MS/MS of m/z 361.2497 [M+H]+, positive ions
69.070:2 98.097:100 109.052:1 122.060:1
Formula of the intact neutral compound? C21H32N2O3
Formula, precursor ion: C21H33N2O3+
Main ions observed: 98.097 C6H12N+
RDBE: 7
Assigned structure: CC(C)CC(=O)N1CCC(CNc2ccccc2OC2CCOC2)CC1
Instrument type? Bruker timsTOF Pro 2
Energy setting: 60 eV
CCS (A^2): 182.1
